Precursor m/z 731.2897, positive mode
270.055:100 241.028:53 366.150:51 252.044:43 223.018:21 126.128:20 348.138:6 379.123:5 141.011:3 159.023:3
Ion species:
[2M+H]+
Write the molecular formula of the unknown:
C17H23N3O4S
Peak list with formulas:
141.011 C5H5N2OS+, 126.128 C8H16N+
Candidate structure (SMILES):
O=C(O)c1csc(CNC(=O)C2CC(=O)N(C3CCCCCC3)C2)n1
Instrument:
Bruker timsTOF Pro 2
Collision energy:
60 eV
CCS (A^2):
257.4
